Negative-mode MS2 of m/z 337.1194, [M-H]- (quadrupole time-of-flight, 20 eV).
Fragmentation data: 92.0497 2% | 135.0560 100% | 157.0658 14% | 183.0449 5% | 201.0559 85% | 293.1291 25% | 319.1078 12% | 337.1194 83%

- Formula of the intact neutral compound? C19H18N2O4
- What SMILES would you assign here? NC(=O)c1ccc(NC(=O)CC2(C(=O)O)Cc3ccccc3C2)cc1
